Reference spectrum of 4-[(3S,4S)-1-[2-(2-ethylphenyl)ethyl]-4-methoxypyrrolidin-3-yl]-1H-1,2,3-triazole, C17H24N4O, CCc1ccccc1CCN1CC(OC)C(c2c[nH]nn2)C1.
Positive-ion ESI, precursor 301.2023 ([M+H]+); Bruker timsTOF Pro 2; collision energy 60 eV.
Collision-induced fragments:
# DOMINANT [30-100%]
77.040 [C6H5+], 79.055 [C6H7+], 103.055 [C8H7+], 105.071 [C8H9+]
# INTERMEDIATE [5-30%]
80.050 [C5H6N+], 91.055 [C7H7+], 117.071 [C9H9+]
# MINOR [0-5%]
115.055 [C9H7+], 116.062 [C9H8+], 131.087 [C10H11+], 133.102 [C10H13+]
CCS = 171.2
